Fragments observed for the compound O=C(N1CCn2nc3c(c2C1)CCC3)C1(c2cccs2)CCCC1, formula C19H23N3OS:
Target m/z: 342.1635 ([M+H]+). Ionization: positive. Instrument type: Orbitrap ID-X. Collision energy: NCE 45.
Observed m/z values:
67.0539 : 91 C5H7+ | 85.0104 : 64 C4H5S+ | 97.0104 : 99 C5H5S+ | 106.0649 : 46 C7H8N+ | 121.0757 : 121 C7H9N2+ | 151.0574 : 1000 C9H11S+ | 164.1181 : 125 C9H14N3+ | 190.0974 : 196 C10H12N3O+ | 234.0948 : 99 C13H16NOS+ | 342.1634 : 236 C19H24N3OS+
